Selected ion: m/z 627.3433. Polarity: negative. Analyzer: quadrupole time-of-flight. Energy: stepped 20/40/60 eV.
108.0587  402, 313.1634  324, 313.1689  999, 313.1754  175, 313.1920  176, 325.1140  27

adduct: [2M-H]-
formula: C17H22N4O2
smiles: CC(C)c1ccc(O)c(C(=O)NCCn2cnnc2C2CC2)c1
name: N-[2-(3-cyclopropyl-4H-1,2,4-triazol-4-yl)ethyl]-2-hydroxy-5-(propan-2-yl)benzamide
